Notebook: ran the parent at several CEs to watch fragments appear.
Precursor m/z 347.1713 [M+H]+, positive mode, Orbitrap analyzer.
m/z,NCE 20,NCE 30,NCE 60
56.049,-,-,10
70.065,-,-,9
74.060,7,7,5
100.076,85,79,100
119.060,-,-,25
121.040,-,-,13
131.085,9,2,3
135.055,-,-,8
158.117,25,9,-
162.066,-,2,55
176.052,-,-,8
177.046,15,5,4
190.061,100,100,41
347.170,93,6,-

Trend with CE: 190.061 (C9H8N3O2+) dominant early, 100.076 (C5H10NO+) dominant late.
{"fragments": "190.061 C9H8N3O2+, 162.066 C8H8N3O+, 158.117 C8H16NO2+, 121.040 C6H5N2O+, 119.060 C7H7N2+, 100.076 C5H10NO+", "formula": "C17H22N4O4", "smiles": "N1(C(=O)Nc2cc(-c3ccco3)nn2C)CCOC2(CCCOC2)C1"}
